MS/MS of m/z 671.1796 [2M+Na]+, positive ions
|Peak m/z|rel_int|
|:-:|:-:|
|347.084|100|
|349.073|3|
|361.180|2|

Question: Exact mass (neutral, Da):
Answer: 324.0944
Question: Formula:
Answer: C15H17FN2O3S
Question: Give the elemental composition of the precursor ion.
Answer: C30H34F2N4NaO6S2+
Question: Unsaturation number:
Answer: 8
Question: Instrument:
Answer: Bruker timsTOF Pro 2
Question: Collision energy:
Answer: 20 eV
Question: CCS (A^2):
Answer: 243.9
